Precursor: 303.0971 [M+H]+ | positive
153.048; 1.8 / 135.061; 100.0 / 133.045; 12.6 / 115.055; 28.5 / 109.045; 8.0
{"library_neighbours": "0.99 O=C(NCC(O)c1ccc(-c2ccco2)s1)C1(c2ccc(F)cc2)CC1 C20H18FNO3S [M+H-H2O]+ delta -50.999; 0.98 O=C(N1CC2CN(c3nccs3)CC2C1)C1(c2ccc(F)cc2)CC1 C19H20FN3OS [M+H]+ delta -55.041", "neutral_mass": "302.0889", "formula": "C16H15FN2OS", "fragments": "135.061 C9H8F+; 133.045 C9H6F+; 115.055 C9H7+; 109.045 C7H6F+", "diagnostic_ions": "109.045 = fluorobenzyl", "smiles": "O=C(Nc1nc(C2CC2)cs1)C1(c2ccc(F)cc2)CC1", "instrument": "Bruker timsTOF Pro 2", "collision_energy": "40 eV", "ccs": "171.0"}
